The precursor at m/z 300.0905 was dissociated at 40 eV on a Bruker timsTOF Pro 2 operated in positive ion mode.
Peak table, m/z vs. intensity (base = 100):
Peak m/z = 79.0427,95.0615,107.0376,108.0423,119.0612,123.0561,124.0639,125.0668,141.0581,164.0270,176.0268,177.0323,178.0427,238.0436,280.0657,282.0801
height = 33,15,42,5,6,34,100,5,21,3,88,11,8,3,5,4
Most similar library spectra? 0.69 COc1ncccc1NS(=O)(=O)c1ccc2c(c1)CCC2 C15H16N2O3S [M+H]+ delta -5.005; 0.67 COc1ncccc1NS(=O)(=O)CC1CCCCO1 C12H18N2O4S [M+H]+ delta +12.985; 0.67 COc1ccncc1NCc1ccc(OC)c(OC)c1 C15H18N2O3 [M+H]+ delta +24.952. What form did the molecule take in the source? [M+H]+. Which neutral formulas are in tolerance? C9H13F4N5S (+1.5 ppm), C16H14ClN3O (+2.3 ppm), C15H14N3O2P (+2.9 ppm), C8H18ClN5O3S (+4.5 ppm), C9H16F2N3O4P (-4.8 ppm); 39 CHNOPSFCl formulas within 10 ppm. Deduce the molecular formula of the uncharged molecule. C16H14ClN3O. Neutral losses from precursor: H2O (water) to 282.0801. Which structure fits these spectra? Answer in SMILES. OCc1ccncc1NCc1cc(Cl)cc2cccnc12.
